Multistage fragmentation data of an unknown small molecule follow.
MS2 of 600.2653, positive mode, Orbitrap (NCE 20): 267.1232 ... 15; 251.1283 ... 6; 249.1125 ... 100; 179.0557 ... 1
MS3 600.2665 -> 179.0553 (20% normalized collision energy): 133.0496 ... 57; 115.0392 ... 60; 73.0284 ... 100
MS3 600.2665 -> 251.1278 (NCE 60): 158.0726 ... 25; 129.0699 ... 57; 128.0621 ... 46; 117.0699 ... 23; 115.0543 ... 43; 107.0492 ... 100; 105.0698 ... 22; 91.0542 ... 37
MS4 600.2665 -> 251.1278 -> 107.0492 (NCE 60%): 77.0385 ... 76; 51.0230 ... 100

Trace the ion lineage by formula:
C28H42NO13+ -(C22H31NO7)-> C6H11O6+
C28H42NO13+ -(C14H23NO9)-> C14H19O4+ -(C7H12O3)-> C7H7O+
Q: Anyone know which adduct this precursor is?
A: [M+NH4]+
Q: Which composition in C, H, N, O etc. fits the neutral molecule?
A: C28H38O13
Q: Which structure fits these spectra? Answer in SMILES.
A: COc1cc(C2c3c(cc(OC)c(O)c3OC)CC(COC3OC(CO)C(O)C(O)C3O)C2CO)cc(OC)c1O
